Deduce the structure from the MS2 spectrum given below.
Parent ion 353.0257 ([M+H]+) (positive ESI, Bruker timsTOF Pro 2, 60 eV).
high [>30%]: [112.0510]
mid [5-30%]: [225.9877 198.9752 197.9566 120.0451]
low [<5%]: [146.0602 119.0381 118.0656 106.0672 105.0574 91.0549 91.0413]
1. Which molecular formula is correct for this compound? C13H13BrN4O3
2. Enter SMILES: Cn1cnn(CC(=O)N2CCOc3c(Br)cccc32)c1=O
